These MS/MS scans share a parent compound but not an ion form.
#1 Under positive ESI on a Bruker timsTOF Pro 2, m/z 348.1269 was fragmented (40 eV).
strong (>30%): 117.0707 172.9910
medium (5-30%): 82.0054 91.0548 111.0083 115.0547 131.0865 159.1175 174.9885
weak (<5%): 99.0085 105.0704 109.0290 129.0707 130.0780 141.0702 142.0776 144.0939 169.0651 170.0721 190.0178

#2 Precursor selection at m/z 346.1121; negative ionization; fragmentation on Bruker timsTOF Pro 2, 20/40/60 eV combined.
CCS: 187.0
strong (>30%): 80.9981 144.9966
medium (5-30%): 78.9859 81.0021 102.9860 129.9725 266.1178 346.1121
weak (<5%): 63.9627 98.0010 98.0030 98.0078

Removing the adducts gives 347.1196 from 348.1269 as [M+H]+; 347.1194 from 346.1121 as [M-H]-.
- Elemental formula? C18H21NO4S
- Top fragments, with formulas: from the [M-H]- precursor, 266.1178 C17H16NO2-, 144.9966 C5H5O3S-, 129.9725 C4H2O3S-, 102.9860 C3H3O2S-, 78.9859 CH3O2S-
- What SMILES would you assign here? CC1(C)CC1(CNC(=O)c1ccc(S(C)(=O)=O)o1)c1ccccc1
